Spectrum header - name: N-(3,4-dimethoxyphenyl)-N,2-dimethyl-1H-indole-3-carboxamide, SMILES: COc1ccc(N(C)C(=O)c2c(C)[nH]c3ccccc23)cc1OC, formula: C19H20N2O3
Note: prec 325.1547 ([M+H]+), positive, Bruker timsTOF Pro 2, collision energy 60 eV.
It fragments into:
	77.0386 , 19
	103.0544 , 38
	122.0367 , 12
	122.0604 , 32
	130.0658 , 100
	137.0842 , 19
	150.0555 , 14
	158.0608 , 99
